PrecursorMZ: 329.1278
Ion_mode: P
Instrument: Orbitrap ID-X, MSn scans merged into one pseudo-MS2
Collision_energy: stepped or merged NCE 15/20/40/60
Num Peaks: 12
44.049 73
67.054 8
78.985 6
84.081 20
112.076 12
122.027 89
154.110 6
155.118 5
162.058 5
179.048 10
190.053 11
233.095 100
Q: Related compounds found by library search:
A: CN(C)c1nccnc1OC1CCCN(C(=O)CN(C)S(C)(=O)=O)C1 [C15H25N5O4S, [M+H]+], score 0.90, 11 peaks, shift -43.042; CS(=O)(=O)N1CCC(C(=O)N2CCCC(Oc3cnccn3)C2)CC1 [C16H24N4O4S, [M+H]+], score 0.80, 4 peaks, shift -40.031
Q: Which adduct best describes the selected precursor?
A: [M+H]+
Q: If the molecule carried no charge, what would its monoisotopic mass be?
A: 328.1205
Q: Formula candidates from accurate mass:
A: C13H20N4O4S (0.0 ppm), C14H16N8S (-4.1 ppm), C15H21ClN2O4 (+4.7 ppm); 30 CHNOPSFCl formulas within 5 ppm
Q: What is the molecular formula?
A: C13H20N4O4S
Q: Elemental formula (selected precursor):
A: C13H21N4O4S+
Q: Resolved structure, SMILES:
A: N1(C(=O)CN(C)S(C)(=O)=O)CCCC(Oc2cccnn2)C1
